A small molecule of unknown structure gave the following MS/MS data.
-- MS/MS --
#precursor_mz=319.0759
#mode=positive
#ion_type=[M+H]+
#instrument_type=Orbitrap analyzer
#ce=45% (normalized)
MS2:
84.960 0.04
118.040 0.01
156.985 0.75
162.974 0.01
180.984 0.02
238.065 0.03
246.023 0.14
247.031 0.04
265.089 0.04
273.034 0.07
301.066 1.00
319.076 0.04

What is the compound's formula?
C15H12ClFN4O
Rings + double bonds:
11
Groups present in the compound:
amide, benzene ring, pyridine, aryl fluoride, aryl chloride
Name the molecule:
3-CHLORO-N-{2-ETHYL-[1,2,4]TRIAZOLO[1,5-A]PYRIDIN-8-YL}-4-FLUOROBENZAMIDE
Compound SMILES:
O=C(Nc1cccn2nc(CC)nc12)c1ccc(F)c(Cl)c1
